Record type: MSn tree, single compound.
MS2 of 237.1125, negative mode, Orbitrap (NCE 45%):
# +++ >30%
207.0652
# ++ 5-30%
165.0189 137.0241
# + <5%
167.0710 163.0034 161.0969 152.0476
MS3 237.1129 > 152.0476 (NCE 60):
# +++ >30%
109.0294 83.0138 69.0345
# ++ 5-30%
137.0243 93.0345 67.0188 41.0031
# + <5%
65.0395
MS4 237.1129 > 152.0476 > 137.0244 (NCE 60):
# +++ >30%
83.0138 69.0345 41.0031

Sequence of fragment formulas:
C13H17O4- -(C5H9O)-> C8H8O3- -(CH3)-> C7H5O3-
- Which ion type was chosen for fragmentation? [M-H]-
- What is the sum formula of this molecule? C13H18O4
- Likely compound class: Organooxygen compounds / Carbonyl compounds
- Translate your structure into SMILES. Oc1c(CC)c(O)cc(OC)c1C(=O)CCC
- Common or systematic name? Deoxyphomalone
